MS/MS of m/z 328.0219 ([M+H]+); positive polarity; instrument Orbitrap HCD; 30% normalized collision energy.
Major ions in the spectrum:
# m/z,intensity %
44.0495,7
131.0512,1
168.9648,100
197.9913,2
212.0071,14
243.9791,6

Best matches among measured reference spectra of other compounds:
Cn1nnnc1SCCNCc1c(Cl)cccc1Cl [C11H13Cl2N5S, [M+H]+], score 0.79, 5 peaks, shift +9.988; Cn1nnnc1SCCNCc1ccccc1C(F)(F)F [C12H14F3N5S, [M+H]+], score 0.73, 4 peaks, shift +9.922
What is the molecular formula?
C11H14BrN5S
Give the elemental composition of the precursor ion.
C11H15BrN5S+
Any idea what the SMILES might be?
n1(C)nnnc1SCCNCc1ccc(Br)cc1
